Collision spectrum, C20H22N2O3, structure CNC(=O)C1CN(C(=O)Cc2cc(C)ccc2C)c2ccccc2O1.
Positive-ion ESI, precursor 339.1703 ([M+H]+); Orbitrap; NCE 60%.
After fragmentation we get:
major (30-100%): 134.060 [C8H8NO+] 119.085 [C9H11+]. moderate (5-30%): 108.044 [C6H6NO+] 106.065 [C7H8N+] 91.054 [C7H7+] 86.060 [C4H8NO+]. minor (0-5%): 117.070 [C9H9+] 80.049 [C5H6N+] 79.054 [C6H7+].
